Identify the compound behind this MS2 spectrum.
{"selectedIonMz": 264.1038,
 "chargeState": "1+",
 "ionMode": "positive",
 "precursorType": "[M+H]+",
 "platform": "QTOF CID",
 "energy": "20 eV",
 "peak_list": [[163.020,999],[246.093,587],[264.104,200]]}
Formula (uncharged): C14H14FNO3. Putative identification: 1-(5-fluoro-1-benzofuran-2-carbonyl)-3-methylpyrrolidin-3-ol. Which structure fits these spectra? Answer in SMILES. CC1(O)CCN(C(=O)c2cc3cc(F)ccc3o2)C1.
